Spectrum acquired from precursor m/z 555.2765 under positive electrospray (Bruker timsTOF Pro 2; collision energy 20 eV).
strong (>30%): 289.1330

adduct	[2M+Na]+
formula	C14H19FN2O2
